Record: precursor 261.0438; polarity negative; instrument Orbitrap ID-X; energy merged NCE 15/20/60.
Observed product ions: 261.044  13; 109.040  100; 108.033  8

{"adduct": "[M-H]-", "candidate_formulas": "C13H11ClN2O2 (+0.7 ppm), C8H16F2O3S2 (+0.7 ppm), C8H14ClF3N2S (-2.9 ppm), C9H12FN2O4P (-3.0 ppm); 17 CHNOPSFCl formulas within 5 ppm", "formula": "C13H11ClN2O2", "precursor_ion": "C13H10ClN2O2-", "fragments": "109.040 C5H5N2O-, 108.033 C5H4N2O-", "smiles": "O=C(Cc1cccc(Cl)c1)Nc1c[nH]ccc1=O"}
